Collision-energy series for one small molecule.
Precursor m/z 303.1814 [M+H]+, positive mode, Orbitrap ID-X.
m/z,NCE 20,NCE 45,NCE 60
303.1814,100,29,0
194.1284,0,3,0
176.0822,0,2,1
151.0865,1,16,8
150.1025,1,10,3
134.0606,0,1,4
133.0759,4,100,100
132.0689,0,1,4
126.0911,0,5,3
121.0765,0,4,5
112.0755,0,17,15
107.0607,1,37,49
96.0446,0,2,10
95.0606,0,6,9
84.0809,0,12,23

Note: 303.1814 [C16H23N4O2+] is the top peak at low CE, replaced by 133.0759 [C8H9N2+] once the energy is high.
FORMULA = C16H22N4O2
NAME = 1-acetyl-N-[1-(pyridin-2-yl)azetidin-3-yl]piperidine-4-carboxamide
SMILES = CC(=O)N1CCC(C(=O)NC2CN(c3ccccn3)C2)CC1
